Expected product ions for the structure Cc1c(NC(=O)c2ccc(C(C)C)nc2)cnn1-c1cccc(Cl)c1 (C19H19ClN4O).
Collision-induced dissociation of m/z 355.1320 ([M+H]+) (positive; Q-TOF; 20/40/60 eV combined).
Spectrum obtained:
77.0396 2 "C6H5+"
79.0551 4 "C6H7+"
105.0580 4 "C7H7N+"
106.0657 11 "C7H8N+"
120.0814 5 "C8H10N+"
121.0893 14 "C8H11N+"
134.0607 6 "C8H8NO+"
145.0768 3 "C9H9N2+"
148.0765 11 "C9H10NO+"
152.0268 3
207.0567 4
355.1330 100 "C19H20ClN4O+"
